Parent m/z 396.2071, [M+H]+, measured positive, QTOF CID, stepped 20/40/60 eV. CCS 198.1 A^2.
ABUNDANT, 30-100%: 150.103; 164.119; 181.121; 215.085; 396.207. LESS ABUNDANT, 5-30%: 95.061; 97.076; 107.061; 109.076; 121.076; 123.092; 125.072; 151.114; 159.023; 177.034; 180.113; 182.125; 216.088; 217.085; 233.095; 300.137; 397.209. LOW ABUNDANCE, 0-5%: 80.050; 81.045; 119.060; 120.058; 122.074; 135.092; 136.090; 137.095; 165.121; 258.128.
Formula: C18H29N5O3S
Rdbe: 7
Groups: sulfonamide; morpholine; pyrazole
Smiles: CCn1cc(C2CN(S(=O)(=O)c3c(C)nn(CC(C)C)c3C)CCO2)cn1
Name: 4-{[3,5-dimethyl-1-(2-methylpropyl)-1H-pyrazol-4-yl]sulfonyl}-2-(1-ethyl-1H-pyrazol-4-yl)morpholine
